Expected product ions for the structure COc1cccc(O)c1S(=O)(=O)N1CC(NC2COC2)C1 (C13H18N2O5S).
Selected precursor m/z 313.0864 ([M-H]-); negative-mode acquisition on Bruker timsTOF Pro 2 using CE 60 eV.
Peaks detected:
```text
80.027(11) C5H4O-
80.030(2)
92.027(19) C6H4O-
93.035(24) C6H5O-
108.022(100) C6H4O2-
121.030(97) C7H5O2-
123.045(11) C7H7O2-
124.016(11)
```
Ion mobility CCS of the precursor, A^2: 168.1
